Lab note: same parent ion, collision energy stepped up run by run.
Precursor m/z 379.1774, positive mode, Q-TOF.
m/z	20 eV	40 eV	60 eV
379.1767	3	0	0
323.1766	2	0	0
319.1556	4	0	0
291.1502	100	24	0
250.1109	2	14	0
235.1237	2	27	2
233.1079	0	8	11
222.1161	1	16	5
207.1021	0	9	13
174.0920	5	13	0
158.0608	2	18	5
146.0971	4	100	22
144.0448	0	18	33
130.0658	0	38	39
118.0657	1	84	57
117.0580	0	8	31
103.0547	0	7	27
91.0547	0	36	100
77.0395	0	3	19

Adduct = [M+H]+
Formula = C21H22N4O3
Smiles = CCC(C(=O)OC)N(C(=O)c1cn(-c2cccc(C)c2)nn1)c1ccccc1
